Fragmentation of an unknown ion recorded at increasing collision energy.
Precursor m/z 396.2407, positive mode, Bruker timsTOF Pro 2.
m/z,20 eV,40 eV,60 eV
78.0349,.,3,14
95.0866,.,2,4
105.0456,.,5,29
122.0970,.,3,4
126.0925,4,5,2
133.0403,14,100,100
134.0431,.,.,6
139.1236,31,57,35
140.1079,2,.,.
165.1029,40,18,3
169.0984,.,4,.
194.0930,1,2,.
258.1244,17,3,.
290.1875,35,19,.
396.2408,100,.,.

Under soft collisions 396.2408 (C22H30N5O2+) leads; under hard collisions 133.0403 (C7H5N2O+) leads.
adduct: [M+H]+
fragments: 290.1875 C16H24N3O2+, 258.1244 C14H16N3O2+, 165.1029 C9H13N2O+, 139.1236 C8H15N2+, 133.0403 C7H5N2O+, 105.0456 C6H5N2+, 78.0349 C5H4N+
formula: C22H29N5O2
smiles: Cn1cc(C#N)cc1C(=O)N1CCCC(Cc2nc(C3CCCCCC3)no2)C1
name: 5-{3-[(3-cycloheptyl-1,2,4-oxadiazol-5-yl)methyl]piperidine-1-carbonyl}-1-methyl-1H-pyrrole-3-carbonitrile
